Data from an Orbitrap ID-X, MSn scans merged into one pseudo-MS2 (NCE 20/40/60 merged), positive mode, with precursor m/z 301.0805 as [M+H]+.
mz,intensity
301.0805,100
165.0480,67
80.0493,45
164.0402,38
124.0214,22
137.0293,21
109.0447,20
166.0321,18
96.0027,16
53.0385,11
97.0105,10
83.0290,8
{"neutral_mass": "300.0733", "precursor_ion": "C16H14FN2OS+", "fragments": "165.0480 C8H9N2S+; 164.0402 C8H8N2S+; 109.0447 C7H6F+", "diagnostic_ions": "109.0447 = fluorobenzyl", "formula": "C16H13FN2OS", "smiles": "Cc1nc2ccc(NC(=O)Cc3ccc(F)cc3)cc2s1"}
